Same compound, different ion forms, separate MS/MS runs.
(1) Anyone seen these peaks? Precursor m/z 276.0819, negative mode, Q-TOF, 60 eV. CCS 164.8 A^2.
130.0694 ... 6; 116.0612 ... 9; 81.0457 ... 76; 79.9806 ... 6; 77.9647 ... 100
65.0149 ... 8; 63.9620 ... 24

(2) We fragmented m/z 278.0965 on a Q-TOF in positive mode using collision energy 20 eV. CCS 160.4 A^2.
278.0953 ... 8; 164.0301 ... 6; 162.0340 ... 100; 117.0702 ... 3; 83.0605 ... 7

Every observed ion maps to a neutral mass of 277.0892 from 276.0819 as [M-H]-, 277.0892 from 278.0965 as [M+H]+.
Which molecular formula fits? C13H15N3O2S. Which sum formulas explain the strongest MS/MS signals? from the [M+H]+ precursor, 117.0702 C9H9+; 83.0605 C4H7N2+. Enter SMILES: n1cc(S(=O)(=O)NC2CCc3ccccc32)cn1C.
